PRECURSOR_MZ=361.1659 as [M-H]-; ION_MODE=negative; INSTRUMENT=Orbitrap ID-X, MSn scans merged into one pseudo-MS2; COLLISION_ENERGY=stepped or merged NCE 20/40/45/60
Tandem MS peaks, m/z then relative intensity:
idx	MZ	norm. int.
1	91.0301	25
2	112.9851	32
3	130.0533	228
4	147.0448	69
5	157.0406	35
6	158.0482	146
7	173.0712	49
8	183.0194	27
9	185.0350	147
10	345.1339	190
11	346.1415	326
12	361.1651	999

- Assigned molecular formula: C21H22N4O2
- Chemical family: Azoles / Pyrazoles
- Structure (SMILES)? COc1cc(-c2cn[nH]c2)ccc1C(=O)Nc1ccc2c(c1)CCNCC2
- Name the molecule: Melk-ti
